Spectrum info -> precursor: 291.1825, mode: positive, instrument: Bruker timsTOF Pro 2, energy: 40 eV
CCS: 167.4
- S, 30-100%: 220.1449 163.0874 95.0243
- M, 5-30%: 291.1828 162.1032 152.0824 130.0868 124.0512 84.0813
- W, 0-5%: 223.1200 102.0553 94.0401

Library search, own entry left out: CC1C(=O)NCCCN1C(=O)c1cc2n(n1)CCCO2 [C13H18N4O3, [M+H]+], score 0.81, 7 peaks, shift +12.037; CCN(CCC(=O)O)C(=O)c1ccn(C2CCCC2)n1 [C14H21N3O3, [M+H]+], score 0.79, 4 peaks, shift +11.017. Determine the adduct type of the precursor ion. [M+H]+. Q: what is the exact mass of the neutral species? 290.1743. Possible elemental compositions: C12H23FN4O3 (-0.7 ppm), C15H22N4O2 (+3.3 ppm), C10H23ClN8 (+6.2 ppm), C10H20F2N8 (-9.2 ppm); 12 CHNOPSFCl formulas within 10 ppm. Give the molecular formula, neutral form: C15H22N4O2. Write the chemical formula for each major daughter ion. 223.1200 C10H15N4O2+, 220.1449 C12H18N3O+, 163.0874 C9H11N2O+, 162.1032 C9H12N3+, 152.0824 C7H10N3O+, 124.0512 C5H6N3O+, 95.0243 C4H3N2O+, 84.0813 C5H10N+. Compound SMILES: CC1C(=O)NCCCN1C(=O)c1ccn(C2CCCC2)n1.
